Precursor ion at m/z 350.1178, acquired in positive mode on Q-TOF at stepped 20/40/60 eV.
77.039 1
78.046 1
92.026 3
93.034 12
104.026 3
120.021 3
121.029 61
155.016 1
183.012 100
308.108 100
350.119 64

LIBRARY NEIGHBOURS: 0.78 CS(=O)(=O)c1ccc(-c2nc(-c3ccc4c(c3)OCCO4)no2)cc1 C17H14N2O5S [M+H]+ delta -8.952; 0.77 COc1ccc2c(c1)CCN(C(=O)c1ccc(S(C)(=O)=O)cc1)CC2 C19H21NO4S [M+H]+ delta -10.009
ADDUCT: [M+H]+
CANDIDATE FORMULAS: C16H19N3O4S (+2.6 ppm), C14H22ClFN3O2P (-4.9 ppm), C22H14F3N (+7.7 ppm); 88 CHNOPSFCl formulas within 10 ppm
FORMULA: C16H19N3O4S
SMILES: Cc1nc(C2CCCN(C(=O)c3ccc(S(C)(=O)=O)cc3)C2)no1
